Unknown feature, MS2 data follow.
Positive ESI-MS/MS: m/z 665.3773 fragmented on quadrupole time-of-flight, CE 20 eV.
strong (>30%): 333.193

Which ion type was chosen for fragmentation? [2M+H]+. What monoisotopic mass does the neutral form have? 332.1848. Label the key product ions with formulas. 333.193 C17H25N4O3+. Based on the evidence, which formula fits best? C17H24N4O3. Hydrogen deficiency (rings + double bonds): 8. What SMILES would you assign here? CN1C(=O)COC(C(=O)N2CCC3(CCC3)C2)C1c1cnn(C)c1.
